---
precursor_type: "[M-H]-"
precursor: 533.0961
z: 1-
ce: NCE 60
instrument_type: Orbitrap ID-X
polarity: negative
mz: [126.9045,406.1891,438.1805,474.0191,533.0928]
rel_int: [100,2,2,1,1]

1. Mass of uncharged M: 534.1029
2. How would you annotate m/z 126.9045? I-
3. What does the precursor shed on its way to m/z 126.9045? C25H22N6
4. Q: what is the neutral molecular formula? C25H23IN6
5. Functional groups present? tertiary amine, aniline nitrogen, benzene ring, piperazine, imidazole
6. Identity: meta-iodoHoechst 33258
7. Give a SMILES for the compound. CN1CCN(c2ccc3nc(-c4ccc5nc(-c6cccc(I)c6)[nH]c5c4)[nH]c3c2)CC1
